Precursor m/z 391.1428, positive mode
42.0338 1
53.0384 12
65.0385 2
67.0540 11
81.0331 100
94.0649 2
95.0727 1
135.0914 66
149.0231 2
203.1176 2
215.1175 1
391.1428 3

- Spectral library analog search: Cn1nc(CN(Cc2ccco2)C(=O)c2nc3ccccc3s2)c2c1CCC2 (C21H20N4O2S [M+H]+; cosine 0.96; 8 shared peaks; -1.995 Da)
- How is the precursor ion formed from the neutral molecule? [M+H]+
- What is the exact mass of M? 390.1362
- Formula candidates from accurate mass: C18H22N4O4S (-1.7 ppm), C17H30Cl2F2OS (-1.9 ppm), C18H25ClF2N2OS (+2.8 ppm), C11H27N4O7PS (+4.4 ppm), C15H23FN4O5S (-4.6 ppm); 72 CHNOPSFCl formulas within 5 ppm
- Determine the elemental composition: C18H22N4O4S
- Formula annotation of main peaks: 135.0914 C8H11N2+; 81.0331 C5H5O+; 53.0384 C4H5+
- What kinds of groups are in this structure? sulfonamide, furan, pyrazole
- Can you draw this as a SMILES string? Cc1noc(C)c1S(=O)(=O)N(Cc1ccco1)Cc1nn(C)c2c1CCC2
- Which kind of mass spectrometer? Orbitrap ID-X, MSn scans merged into one pseudo-MS2
- CE: stepped or merged NCE 15/20/30/40/60
